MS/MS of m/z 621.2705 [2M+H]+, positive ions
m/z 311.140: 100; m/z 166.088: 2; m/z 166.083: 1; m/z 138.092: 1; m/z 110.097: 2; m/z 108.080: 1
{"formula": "C18H18N2O3", "fragments": "311.140 C18H19N2O3+", "smiles": "CCN(Cc1ccco1)C(=O)Cn1ccc(=O)c2ccccc21", "instrument": "Bruker timsTOF Pro 2", "collision_energy": "20/40/60 eV combined", "ccs": "267.1"}
